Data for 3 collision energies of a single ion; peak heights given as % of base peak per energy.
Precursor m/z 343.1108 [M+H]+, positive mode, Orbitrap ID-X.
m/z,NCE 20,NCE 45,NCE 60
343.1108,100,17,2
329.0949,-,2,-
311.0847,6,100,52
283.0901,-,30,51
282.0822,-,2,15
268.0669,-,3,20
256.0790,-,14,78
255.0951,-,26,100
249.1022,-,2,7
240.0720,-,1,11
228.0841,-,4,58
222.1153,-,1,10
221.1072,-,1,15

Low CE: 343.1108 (C18H19N2O3S+) most intense. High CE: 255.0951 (C15H15N2S+) most intense.
Question: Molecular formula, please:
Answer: C18H18N2O3S
Question: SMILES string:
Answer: COC(=O)c1sc2nc3c(c(-c4ccc(C)o4)c2c1N)CCCC3
Question: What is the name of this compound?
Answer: methyl 3-amino-4-(5-methyl-2-furyl)-5,6,7,8-tetrahydrothieno[2,3-b]quinoline-2-carboxylate
